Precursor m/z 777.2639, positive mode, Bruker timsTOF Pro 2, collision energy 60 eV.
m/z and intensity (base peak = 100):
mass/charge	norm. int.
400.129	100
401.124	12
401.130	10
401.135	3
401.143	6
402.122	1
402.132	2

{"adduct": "[2M+Na]+", "formula": "C21H19N3O4"}
